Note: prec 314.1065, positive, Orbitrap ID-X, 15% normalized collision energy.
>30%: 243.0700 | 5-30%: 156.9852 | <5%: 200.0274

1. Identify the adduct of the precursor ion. [M+H]+
2. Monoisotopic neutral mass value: 313.0993
3. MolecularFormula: C14H17ClFN3O2
4. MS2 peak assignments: 243.0700 C11H13ClFN2O+; 200.0274 C9H8ClFNO+; 156.9852 C7H3ClFO+
5. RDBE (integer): 7
6. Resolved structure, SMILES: CCNC(=O)N1CCN(C(=O)c2cc(Cl)ccc2F)CC1
